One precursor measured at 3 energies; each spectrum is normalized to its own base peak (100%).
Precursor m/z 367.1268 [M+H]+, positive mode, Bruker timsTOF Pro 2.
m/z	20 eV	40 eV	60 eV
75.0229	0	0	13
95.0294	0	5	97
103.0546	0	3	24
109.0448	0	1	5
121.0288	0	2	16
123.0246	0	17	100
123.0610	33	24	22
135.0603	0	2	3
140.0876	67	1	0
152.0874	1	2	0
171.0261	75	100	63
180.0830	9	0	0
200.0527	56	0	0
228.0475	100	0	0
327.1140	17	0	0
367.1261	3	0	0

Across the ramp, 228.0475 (C10H8F2NO3+) is the base peak at the low end and 123.0246 (C7H4FO+) at the high end.
- Which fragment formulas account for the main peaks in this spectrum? 327.1140 C18H16FN2O3+, 228.0475 C10H8F2NO3+, 123.0610 C8H8F+, 123.0246 C7H4FO+, 121.0288 C7H5O2+, 103.0546 C8H7+, 95.0294 C6H4F+, 75.0229 C6H3+
- Predicted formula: C18H17F3N2O3
- Structure, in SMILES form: O=C(CNC(=O)c1ccccc1OC(F)F)NCCc1ccc(F)cc1
